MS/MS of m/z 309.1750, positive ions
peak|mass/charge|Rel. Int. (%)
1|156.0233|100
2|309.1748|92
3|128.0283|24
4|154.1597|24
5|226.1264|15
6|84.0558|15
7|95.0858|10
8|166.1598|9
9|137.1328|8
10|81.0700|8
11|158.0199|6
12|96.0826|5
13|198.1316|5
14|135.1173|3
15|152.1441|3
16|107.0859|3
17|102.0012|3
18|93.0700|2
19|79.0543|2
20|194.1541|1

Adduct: [M+H]+
Neutral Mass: 308.1671
Candidate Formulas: C15H24N4OS (+2.1 ppm), C11H24N4O6 (-6.0 ppm), C7H20F4N8O (-6.2 ppm), C8H21FN10S (+7.1 ppm), C12H28N4OS2 (-8.9 ppm); 22 CHNOPSFCl formulas within 10 ppm
Formula: C15H24N4OS
Precursor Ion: C15H25N4OS+
Groups: amide; thioether; pyrrolidine
Smiles: C1C(C)(C)CC2CC1(C)CN2C(=O)CSc1nncn1C
Instrument: Bruker timsTOF Pro 2
Collision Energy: 20/40/60 eV combined
Ccs: 173.2
